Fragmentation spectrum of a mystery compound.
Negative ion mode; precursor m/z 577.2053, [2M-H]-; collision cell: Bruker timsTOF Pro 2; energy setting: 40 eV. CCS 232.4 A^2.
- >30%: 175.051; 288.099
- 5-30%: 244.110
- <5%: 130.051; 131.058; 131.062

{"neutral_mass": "289.1063", "precursor_ion": "C28H29N6O8-", "fragments": "288.099 C14H14N3O4-, 244.110 C13H14N3O2-, 131.062 C8H7N2-, 130.051 C5H8NO3-", "formula": "C14H15N3O4", "rdbe": "9", "groups": "carboxylic acid, amide, benzene ring, morpholine, pyrazole", "smiles": "O=C(O)C1COCCN1C(=O)Cn1ncc2ccccc21"}
